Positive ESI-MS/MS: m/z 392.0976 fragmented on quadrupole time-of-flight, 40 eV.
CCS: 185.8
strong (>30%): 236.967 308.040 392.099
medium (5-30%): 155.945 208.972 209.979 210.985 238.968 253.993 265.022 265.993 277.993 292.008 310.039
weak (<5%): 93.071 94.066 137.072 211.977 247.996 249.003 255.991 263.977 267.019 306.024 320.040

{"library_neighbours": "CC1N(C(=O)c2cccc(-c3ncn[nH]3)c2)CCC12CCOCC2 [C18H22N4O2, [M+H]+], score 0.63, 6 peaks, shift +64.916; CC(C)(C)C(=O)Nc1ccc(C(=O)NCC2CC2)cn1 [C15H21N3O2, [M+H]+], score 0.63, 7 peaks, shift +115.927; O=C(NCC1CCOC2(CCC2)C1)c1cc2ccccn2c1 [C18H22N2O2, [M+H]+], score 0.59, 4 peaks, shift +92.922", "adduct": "[M+H]+", "formula": "C18H22BrN3O2", "smiles": "Cc1nc2ccc(Br)cn2c1C(=O)NC1C2CCCOC2C1(C)C", "name": "6-bromo-N-{8,8-dimethyl-2-oxabicyclo[4.2.0]octan-7-yl}-2-methylimidazo[1,2-a]pyridine-3-carboxamide"}
